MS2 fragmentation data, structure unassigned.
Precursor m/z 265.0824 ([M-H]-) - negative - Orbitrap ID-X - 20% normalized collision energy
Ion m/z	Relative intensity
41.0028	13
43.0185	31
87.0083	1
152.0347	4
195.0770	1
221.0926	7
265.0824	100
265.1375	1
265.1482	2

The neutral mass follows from [M-H]- as 265.0824 + 1.0073 = 266.0897 Da.
11 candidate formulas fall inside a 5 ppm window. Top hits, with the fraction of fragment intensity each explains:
C7H15ClN6O3 +1.0 ppm, 93%
C10H16F2N2O2S -1.4 ppm, 100%
C12H14N2O5 -2.2 ppm, 100%
C11H20FO2PS -3.3 ppm, 91%
C12H17ClF2O2 +4.4 ppm, 78%
Fragment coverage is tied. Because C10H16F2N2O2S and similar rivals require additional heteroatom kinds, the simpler C12H14N2O5 is chosen (-2.2 ppm; RDBE 7).
Main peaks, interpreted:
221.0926 C11H13N2O3-, loss of carbon dioxide (CO2)
43.0185 C2H3O-, loss of C10H10N2O4
41.0028 C2HO-, loss of C10H12N2O4
Substructure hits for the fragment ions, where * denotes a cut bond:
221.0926 *C1CN(C(=O)c2ccc(OC)nc2)CCO1
Our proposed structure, n1cc(C(=O)N2CCOC(C(=O)O)C2)ccc1OC, matches the formula C12H14N2O5.
